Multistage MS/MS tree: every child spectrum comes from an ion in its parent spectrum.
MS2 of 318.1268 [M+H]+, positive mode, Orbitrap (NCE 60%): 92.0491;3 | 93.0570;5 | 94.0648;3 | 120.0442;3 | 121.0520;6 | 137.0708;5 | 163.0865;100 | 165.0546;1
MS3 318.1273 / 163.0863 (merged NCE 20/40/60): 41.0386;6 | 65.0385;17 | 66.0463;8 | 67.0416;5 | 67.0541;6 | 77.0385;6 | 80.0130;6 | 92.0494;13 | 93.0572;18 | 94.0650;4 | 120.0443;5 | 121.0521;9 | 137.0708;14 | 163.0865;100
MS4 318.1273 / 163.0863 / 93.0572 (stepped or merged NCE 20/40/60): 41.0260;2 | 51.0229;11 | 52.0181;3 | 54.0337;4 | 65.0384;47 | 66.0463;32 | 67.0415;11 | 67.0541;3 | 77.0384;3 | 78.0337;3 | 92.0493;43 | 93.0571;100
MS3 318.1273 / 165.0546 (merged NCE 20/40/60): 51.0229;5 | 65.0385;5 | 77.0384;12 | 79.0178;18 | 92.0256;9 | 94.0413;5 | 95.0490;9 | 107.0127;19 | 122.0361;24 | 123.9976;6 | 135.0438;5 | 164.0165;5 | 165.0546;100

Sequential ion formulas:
C16H20N3O2S+, minus C7H9NOS gives C9H11N2O+
Question: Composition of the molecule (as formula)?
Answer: C16H19N3O2S
Question: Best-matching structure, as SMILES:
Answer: O=c1ccc(C2CC2)nn1C(C)C(=O)NCCc1cccs1
